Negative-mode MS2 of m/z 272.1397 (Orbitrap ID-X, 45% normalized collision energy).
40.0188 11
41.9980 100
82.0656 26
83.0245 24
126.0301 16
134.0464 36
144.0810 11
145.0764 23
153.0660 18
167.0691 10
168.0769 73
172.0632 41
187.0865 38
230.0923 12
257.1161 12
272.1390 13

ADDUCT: [M-H]-
FORMULA: C15H19N3O2
DIAGNOSTIC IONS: 41.9980 = cyanate
NAME: Mavacamten
SMILES: c1cccc(C(C)Nc2cc(=O)n(C(C)C)c(=O)[nH]2)c1
